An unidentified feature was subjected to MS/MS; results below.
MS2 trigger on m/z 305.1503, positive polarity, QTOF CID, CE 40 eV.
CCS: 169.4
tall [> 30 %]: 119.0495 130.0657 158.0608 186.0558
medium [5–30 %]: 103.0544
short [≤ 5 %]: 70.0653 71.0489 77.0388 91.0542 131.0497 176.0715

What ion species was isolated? [M+H]+
MONOISOTOPIC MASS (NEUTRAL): 304.1423
Give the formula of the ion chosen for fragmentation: C16H21N2O4+
Annotated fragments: 186.0558 C11H8NO2+; 158.0608 C10H8NO+; 130.0657 C9H8N+; 91.0542 C7H7+
How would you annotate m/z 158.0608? C10H8NO+
Loss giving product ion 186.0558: C5H13NO2
Formula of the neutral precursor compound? C16H20N2O4
Degrees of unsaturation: 8
What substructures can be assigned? amide, alcohol, methoxy, benzene ring
Deduced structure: COCC(O)CN(C)C(=O)c1ncoc1-c1ccc(C)cc1
